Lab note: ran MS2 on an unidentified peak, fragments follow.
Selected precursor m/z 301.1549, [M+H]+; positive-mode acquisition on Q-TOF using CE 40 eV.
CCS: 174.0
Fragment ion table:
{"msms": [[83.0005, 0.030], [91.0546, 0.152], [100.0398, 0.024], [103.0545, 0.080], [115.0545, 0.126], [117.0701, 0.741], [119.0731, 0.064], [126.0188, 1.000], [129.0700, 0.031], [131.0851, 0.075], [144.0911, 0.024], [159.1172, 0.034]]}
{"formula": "C17H20N2O3", "smiles": "COc1cc(C(=O)N2CC(c3ccccc3)CC2(C)C)on1", "name": "5-(2,2-dimethyl-4-phenylpyrrolidine-1-carbonyl)-3-methoxy-1,2-oxazole"}
